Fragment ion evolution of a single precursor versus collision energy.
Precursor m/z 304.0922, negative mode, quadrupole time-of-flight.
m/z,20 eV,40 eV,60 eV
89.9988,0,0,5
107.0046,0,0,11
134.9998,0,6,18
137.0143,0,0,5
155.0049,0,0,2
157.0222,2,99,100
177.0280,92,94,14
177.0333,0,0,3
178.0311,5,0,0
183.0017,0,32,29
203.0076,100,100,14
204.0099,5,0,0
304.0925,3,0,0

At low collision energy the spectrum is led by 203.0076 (C7H2F3N2O2-); at high energy, 157.0222 (C6H3F2N2O-) takes over.
1. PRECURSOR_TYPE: [M-H]-
2. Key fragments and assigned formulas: 203.0076 C7H2F3N2O2-, 183.0017 C7HF2N2O2-, 177.0280 C6H4F3N2O-, 157.0222 C6H3F2N2O-
3. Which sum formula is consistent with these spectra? C12H14F3N3O3
4. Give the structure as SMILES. O=C(NCC1CCOC1)Nc1cc(C(F)(F)F)c[nH]c1=O
